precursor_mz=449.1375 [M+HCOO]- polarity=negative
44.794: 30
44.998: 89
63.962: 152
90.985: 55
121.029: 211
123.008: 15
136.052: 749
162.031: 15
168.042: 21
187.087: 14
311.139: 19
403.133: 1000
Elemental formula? C20H24N2O5S
Give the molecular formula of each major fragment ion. 136.052 C8H8O2-; 121.029 C7H5O2-; 90.985 C2H3O2S-; 63.962 O2S-
SMILES: COc1ccc(CC(=O)Nc2cc(N3CCCS3(=O)=O)ccc2C)cc1OC
Which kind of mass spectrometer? Orbitrap ID-X
Collision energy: merged NCE 15/20/60
